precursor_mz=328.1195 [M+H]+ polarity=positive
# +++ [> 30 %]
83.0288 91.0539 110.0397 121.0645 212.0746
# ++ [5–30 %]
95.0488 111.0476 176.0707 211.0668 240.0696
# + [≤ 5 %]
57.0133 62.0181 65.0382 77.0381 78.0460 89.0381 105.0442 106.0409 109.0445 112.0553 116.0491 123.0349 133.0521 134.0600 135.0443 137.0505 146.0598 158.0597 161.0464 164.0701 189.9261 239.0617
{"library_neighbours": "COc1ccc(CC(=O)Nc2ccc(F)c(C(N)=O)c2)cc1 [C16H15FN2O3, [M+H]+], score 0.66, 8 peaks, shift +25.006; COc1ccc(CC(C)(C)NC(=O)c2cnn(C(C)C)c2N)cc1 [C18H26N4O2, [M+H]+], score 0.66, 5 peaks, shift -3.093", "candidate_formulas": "C11H23ClN3O4P (+2.3 ppm), C16H14FN5O2 (-2.8 ppm), C10H22ClN5O3S (-2.9 ppm); 26 CHNOPSFCl formulas within 5 ppm", "formula": "C16H14FN5O2", "fragments": "121.0645 C8H9O+, 95.0488 C6H7O+, 91.0539 C7H7+", "smiles": "c1(OC)cccc(CNC(=O)c2nnn(-c3ccc(F)cc3)n2)c1", "instrument": "Orbitrap ID-X", "collision_energy": "NCE 60"}
